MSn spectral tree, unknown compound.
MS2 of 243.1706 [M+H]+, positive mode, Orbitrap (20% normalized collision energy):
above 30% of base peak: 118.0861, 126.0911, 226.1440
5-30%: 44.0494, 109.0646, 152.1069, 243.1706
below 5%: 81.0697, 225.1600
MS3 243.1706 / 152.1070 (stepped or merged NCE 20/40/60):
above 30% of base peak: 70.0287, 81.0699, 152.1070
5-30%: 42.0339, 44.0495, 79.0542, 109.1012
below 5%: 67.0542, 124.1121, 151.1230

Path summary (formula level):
C12H23N2O3+, minus C3H9NO2 gives C9H14NO+
Provide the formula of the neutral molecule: C12H22N2O3. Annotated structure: C(C)OC(=O)C(C)NC(=O)C1CCCC1CN.
